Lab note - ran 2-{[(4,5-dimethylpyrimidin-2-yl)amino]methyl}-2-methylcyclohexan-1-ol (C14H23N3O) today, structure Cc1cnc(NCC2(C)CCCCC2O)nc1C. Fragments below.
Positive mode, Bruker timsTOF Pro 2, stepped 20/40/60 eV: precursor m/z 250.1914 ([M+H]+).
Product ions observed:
136.0873 100
250.1917 39
232.1811 34
124.0873 19
107.0608 14
80.0501 8
94.0657 4
109.1015 3
164.1188 2
109.0764 2
CCS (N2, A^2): 159.9
